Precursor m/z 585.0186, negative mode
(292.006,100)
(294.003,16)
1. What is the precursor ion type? [2M-H]-
2. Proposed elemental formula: C10H12ClNO5S
3. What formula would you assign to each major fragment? 292.006 C10H11ClNO5S-
4. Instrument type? Bruker timsTOF Pro 2
5. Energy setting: 20 eV
6. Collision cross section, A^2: 213.4
